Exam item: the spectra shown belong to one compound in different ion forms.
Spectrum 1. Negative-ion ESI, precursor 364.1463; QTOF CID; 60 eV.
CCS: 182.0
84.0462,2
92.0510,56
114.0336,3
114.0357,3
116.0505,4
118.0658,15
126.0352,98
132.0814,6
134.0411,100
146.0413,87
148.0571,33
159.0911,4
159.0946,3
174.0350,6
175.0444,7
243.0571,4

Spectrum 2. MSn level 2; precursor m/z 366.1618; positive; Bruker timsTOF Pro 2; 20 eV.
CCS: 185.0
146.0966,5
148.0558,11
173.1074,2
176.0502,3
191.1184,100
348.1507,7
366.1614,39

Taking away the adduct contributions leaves 365.1536 from 364.1463 as [M-H]-, 365.1545 from 366.1618 as [M+H]+.
Determine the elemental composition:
C21H20FN3O2
List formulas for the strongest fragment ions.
from the [M-H]- precursor, 148.0571 C9H7FN-, 146.0413 C9H5FN-, 134.0411 C8H5FN-, 126.0352 C9H4N-, 92.0510 C6H6N-
SMILES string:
O=C(Cc1c[nH]c2ccc(F)cc12)NC1CCCN(c2ccccc2)C1=O
